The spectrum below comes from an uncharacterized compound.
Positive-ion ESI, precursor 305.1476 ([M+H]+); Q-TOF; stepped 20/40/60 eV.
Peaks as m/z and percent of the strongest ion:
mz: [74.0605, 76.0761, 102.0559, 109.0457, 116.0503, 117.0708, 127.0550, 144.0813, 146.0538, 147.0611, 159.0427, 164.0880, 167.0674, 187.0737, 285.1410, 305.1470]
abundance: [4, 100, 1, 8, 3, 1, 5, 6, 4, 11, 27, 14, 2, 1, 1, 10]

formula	C14H19F3N2O2
smiles	CC(Cc1ccccc1C(F)(F)F)NC(=O)N(C)CCO
